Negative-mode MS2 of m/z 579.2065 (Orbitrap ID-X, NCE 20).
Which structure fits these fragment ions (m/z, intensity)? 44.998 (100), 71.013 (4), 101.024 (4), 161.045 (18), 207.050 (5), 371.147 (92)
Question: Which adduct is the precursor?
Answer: [M+HCOO]-
Question: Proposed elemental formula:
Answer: C27H34O11
Question: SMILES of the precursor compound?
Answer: c1c(C2OCC3C(c4ccc(OC5OC(CO)C(O)C(O)C5O)c(OC)c4)OCC23)ccc(OC)c1OC
Question: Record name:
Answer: Phillyrin
